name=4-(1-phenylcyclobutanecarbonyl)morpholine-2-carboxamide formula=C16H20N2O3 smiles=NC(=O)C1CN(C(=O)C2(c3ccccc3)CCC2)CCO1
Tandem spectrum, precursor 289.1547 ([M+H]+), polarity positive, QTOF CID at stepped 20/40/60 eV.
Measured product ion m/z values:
MINOR (up to 5%): m/z 115.055 [C9H7+] 86.060 [C4H8NO+] 77.039 [C6H5+]
MODERATE (5 to 30%): m/z 289.155 [C16H21N2O3+] 129.070 [C10H9+] 116.062 [C9H8+]
MAJOR (over 30%): m/z 131.086 [C10H11+] 103.055 [C8H7+] 91.055 [C7H7+]
CCS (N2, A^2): 160.4
